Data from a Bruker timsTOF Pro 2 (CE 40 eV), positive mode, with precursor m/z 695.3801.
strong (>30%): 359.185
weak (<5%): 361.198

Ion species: [2M+Na]+
Candidate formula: C20H24N4O
The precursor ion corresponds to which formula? C40H48N8NaO2+
Formula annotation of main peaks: 359.185 C20H24N4NaO+
